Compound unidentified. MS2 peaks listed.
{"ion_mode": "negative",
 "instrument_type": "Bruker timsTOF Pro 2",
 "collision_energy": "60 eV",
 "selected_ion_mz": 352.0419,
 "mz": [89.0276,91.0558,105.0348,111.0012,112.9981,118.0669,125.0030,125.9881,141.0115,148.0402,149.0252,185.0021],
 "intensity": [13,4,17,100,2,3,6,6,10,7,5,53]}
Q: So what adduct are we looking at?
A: [M-H]-
Q: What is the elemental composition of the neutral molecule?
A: C16H16ClNO4S
Q: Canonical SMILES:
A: C(Cc1ccccc1)NS(=O)(=O)c1ccc(C(=O)OC)c(Cl)c1
